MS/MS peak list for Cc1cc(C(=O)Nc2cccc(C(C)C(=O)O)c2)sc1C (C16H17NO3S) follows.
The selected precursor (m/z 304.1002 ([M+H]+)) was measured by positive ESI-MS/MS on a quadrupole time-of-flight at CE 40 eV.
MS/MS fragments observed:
113.043[6] | 118.066[3] | 128.050[15] | 139.022[100] | 146.061[13] | 258.095[2]
CCS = 172.8
